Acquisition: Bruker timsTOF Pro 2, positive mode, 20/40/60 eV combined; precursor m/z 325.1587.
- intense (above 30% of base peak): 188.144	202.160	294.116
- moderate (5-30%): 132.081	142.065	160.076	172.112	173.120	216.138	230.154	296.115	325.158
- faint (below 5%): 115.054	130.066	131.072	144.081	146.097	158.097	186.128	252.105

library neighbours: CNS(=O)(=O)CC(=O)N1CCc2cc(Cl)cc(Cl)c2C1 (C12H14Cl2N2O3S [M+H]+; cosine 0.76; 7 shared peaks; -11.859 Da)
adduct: [M+H]+
candidate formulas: C16H24N2O3S (+2.0 ppm), C17H17FN6 (+4.8 ppm), C13H26Cl2N4O (+9.4 ppm); 40 CHNOPSFCl formulas within 10 ppm
formula: C16H24N2O3S
fragments: 294.116 C15H20NO3S+; 230.154 C15H20NO+; 216.138 C14H18NO+; 202.160 C14H20N+; 188.144 C13H18N+; 172.112 C12H14N+; 160.076 C10H10NO+; 132.081 C9H10N+
name: 2-(7-tert-butyl-1,2,3,4-tetrahydroisoquinolin-2-yl)-N-methyl-2-oxoethane-1-sulfonamide
smiles: CNS(=O)(=O)CC(=O)N1CCc2ccc(C(C)(C)C)cc2C1
